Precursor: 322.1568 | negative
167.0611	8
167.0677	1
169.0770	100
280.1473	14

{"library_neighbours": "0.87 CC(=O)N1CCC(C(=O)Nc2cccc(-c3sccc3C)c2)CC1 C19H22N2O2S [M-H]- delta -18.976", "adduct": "[M-H]-", "neutral_mass": "323.1634", "candidate_formulas": "C19H21N3O2 (+2.2 ppm), C17H26NO3P (-3.0 ppm), C18H26ClNO2 (-3.5 ppm), C16H25N3O2S (-8.3 ppm), C14H19F2N7 (-9.0 ppm); 28 CHNOPSFCl formulas within 10 ppm", "formula": "C19H21N3O2", "smiles": "CC(=O)N1CCCC(C(=O)Nc2ncccc2-c2ccccc2)C1", "instrument": "Bruker timsTOF Pro 2", "collision_energy": "40 eV", "ccs": "179.1"}
